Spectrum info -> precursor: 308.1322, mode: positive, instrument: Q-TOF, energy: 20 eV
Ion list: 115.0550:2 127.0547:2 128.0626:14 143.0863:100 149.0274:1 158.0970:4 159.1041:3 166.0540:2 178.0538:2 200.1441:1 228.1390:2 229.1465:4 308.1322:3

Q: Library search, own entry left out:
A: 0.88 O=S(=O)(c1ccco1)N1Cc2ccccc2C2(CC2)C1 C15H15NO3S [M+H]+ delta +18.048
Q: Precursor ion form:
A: [M+H]+
Q: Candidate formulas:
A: C16H21NO3S (+2.3 ppm), C17H14FN5 (+5.2 ppm), C8H17F4N5O3 (-6.0 ppm), C8H20ClF2N5O3 (+8.6 ppm); 30 CHNOPSFCl formulas within 10 ppm
Q: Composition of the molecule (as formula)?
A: C16H21NO3S
Q: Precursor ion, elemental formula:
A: C16H22NO3S+
Q: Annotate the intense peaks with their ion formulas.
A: 229.1465 C15H19NO+; 158.0970 C11H12N+; 143.0863 C11H11+; 128.0626 C10H8+
Q: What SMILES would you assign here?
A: CC(C)(C(=O)N1Cc2ccccc2C2(CC2)C1)S(C)(=O)=O
